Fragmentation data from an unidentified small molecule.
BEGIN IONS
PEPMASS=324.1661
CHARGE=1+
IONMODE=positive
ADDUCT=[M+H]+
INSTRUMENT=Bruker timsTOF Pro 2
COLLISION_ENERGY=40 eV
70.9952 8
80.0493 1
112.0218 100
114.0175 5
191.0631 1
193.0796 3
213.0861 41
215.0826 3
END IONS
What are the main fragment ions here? 213.0861 C10H14FN2S+, 112.0218 C5H6NS+
Fragment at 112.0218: C5H6NS+
m/z 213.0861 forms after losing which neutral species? C5H9N3
Which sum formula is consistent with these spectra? C15H22FN5S
Determine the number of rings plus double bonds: 7
Annotated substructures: tertiary amine; pyrrolidine; pyrazole; thiazole
Best-matching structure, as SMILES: c1(CN2CC(F)CC2CN(C)Cc2cc[nH]n2)csc(C)n1
